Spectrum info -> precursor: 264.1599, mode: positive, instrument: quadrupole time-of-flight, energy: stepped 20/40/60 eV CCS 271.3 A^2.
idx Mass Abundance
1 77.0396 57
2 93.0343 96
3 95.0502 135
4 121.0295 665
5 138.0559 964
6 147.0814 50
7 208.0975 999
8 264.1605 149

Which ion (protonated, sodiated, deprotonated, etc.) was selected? [M+H]+
Looking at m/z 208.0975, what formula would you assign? C11H14NO3+
Mass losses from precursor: C4H8 (butene) to 208.0975
Diagnostic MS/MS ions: 77.0396 = phenyl
Deduce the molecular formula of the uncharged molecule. C15H21NO3
From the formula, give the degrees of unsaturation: 6
Structure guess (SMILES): C(C)(C)(C)OC1CC(Oc2ccc(C(N)=O)cc2)C1
